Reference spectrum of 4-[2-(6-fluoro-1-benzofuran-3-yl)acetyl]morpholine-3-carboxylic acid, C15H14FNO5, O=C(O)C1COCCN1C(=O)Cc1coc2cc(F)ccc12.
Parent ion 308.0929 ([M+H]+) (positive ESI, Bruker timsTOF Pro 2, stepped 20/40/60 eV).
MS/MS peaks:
75.023|4 86.060|61 101.039|20 121.045|9 132.066|57 149.040|100 262.088|21 308.094|9
Collision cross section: 167.2
